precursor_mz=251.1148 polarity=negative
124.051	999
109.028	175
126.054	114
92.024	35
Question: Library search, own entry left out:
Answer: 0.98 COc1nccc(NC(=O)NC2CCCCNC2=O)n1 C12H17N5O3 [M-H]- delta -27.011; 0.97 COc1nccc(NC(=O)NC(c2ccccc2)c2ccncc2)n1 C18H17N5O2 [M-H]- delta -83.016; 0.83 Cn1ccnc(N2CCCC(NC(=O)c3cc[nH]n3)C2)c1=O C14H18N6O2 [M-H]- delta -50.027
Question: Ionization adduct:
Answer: [M-H]-
Question: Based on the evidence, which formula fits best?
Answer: C11H16N4O3
Question: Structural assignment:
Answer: COc1nccc(NC(=O)NC2(CO)CCC2)n1
Question: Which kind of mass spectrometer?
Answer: Bruker timsTOF Pro 2
Question: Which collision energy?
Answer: stepped 20/40/60 eV
Question: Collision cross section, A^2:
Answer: 181.4
